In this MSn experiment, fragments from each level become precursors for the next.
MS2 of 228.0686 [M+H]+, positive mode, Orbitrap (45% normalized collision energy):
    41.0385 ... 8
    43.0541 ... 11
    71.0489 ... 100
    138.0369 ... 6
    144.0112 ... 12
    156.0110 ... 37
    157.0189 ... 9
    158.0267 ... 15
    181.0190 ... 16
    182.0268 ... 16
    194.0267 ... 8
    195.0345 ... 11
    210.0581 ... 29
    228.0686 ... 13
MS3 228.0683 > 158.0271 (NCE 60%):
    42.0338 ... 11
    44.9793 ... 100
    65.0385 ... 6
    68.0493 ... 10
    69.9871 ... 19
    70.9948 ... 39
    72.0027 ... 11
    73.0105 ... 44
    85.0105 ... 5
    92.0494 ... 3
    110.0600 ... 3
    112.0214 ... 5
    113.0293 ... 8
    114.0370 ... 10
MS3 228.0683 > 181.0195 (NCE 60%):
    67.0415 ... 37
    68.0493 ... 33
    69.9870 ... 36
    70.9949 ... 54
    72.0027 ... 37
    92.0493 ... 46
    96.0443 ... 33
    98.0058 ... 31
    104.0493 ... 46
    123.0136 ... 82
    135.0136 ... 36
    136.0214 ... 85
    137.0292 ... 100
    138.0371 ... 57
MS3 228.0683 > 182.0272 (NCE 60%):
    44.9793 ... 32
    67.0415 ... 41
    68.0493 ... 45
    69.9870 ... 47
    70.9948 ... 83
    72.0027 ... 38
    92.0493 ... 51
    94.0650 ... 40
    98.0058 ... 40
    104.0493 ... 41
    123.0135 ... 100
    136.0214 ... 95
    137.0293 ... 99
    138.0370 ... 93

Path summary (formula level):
C10H14NO3S+ -(C4H6O)-> C6H8NO2S+
C10H14NO3S+ -(C2H7O)-> C8H7NO2S+
C10H14NO3S+ -(C2H6O)-> C8H8NO2S+
What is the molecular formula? C10H13NO3S
Connectivity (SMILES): OC(=O)c1sc(C2CCCOC2)nc1C
Compound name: 4-methyl-2-(oxan-3-yl)-1,3-thiazole-5-carboxylic acid
